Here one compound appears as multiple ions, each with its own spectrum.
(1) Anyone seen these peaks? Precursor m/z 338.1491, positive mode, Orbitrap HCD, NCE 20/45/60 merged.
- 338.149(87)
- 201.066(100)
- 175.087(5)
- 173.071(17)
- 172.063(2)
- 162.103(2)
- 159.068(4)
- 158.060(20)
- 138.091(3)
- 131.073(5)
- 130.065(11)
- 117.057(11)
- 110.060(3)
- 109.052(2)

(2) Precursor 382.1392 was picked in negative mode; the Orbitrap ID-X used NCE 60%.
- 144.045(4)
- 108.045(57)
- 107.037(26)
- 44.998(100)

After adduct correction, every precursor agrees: 337.1418 from 338.1491 as [M+H]+, 337.1410 from 382.1392 as [M+HCOO]-.
1. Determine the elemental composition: C19H19N3O3
2. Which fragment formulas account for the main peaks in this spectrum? from the [M+HCOO]- precursor, 144.045 C9H6NO-; 108.045 C6H6NO-; 107.037 C6H5NO-
3. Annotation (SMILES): CCOc1ccccc1NC(=O)NCc1ccc(-c2ccco2)nc1
